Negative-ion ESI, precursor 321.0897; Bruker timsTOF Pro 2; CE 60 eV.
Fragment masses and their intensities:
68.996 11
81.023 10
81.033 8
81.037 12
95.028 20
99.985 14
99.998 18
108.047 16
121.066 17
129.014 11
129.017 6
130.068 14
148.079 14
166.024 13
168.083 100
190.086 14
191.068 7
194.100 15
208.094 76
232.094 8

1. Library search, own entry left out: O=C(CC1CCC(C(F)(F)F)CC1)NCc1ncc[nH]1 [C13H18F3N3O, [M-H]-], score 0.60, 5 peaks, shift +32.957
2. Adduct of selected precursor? [M-H]-
3. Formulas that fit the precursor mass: C13H17F3N2O2S (+2.2 ppm), C14H20ClFO5 (-4.2 ppm), C13H14F4N2O3 (+9.1 ppm); 71 CHNOPSFCl formulas within 10 ppm
4. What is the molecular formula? C13H17F3N2O2S
5. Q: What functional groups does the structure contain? amide; thiazole; trifluoromethyl
6. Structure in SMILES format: O=C(CC1CCC(C(F)(F)F)CC1)NCc1csc(=O)[nH]1
7. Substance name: N-[(2-oxo-2,3-dihydro-1,3-thiazol-4-yl)methyl]-2-[4-(trifluoromethyl)cyclohexyl]acetamide
